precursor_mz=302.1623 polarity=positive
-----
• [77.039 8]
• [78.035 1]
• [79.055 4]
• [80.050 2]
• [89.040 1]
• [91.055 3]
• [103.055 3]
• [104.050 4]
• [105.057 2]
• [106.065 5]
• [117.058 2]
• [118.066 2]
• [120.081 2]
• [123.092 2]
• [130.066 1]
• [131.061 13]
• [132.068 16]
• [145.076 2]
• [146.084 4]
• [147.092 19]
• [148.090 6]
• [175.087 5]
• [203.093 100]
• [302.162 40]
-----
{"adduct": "[M+H]+", "neutral_mass": "301.1539", "candidate_formulas": "C12H20FN5O3 (0.0 ppm), C15H19N5O2 (+3.8 ppm), C7H24ClN9S (-4.5 ppm), C12H23ClF3N3 (+5.9 ppm); 22 CHNOPSFCl formulas within 10 ppm", "formula": "C15H19N5O2", "fragments": "203.093 C10H11N4O+", "rdbe": "9", "smiles": "Cc1nn(C)c(C)c1-c1cc(C(=O)NC2C3COCC32)[nH]n1", "instrument": "Bruker timsTOF Pro 2", "collision_energy": "stepped 20/40/60 eV", "ccs": "183.3"}
